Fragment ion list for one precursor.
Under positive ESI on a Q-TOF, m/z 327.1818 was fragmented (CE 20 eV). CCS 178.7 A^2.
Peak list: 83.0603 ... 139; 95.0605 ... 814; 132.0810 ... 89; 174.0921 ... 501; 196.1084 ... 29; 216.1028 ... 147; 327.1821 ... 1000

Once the [M+H]+ adduct is accounted for, M = 327.1818 - 1.0073 = 326.1745 Da.
Of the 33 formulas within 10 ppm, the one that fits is C18H22N4O2 (+0.8 ppm, RDBE 10).
Formulas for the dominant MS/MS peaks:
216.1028 C13H14NO2+, loss of C5H9N3
174.0921 C11H12NO+, loss of C7H11N3O
132.0810 C9H10N+, loss of C9H13N3O2
95.0605 C5H7N2+, loss of C13H16N2O2
83.0603 C4H7N2+, loss of C14H16N2O2
Structural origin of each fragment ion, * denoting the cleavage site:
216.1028 *C(=O)CC1c2ccccc2CCN1C(C)=O
174.0921 *C1c2ccccc2CCN1C(C)=O
132.0810 *C1c2ccccc2CCN1*
95.0605 *Cc1cncn1C
So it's CC(=O)N1CCc2ccccc2C1CC(=O)NCc1cncn1C, which fits C18H22N4O2.
